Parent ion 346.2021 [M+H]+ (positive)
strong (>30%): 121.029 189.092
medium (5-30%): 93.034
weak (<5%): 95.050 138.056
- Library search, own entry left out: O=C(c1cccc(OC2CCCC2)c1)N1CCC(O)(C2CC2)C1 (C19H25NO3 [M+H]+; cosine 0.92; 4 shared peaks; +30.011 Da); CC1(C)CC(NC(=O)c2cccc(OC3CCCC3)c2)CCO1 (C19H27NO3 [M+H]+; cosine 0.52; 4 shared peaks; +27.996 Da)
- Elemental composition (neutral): C20H27NO4
- Give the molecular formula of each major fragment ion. 189.092 C12H13O2+; 121.029 C7H5O2+; 93.034 C6H5O+
- Top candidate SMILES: O=C(NC1CC(O)C12CCOCC2)c1cccc(OC2CCCC2)c1
- MS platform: Bruker timsTOF Pro 2
- Energy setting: 40 eV
- CCS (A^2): 190.8
